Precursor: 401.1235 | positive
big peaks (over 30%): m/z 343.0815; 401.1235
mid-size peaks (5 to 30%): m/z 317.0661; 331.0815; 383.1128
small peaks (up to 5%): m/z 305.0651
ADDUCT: [M+H]+
NEUTRAL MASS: 400.1158
CANDIDATE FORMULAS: C17H16F4N4O3 (+0.9 ppm), C21H20O8 (+1.0 ppm), C12H25ClF4N4S2 (+4.2 ppm); 94 CHNOPSFCl formulas within 5 ppm
FORMULA: C21H20O8
FRAGMENTS: 343.0815 C18H15O7+, 331.0815 C17H15O7+, 317.0661 C16H13O7+
SMILES: COc1c2c(c(O)c3c(=O)c4c(OC)c(O)ccc4oc13)C1CCCC(C)(O2)O1
INSTRUMENT: Orbitrap ID-X
COLLISION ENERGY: 20% (normalized)
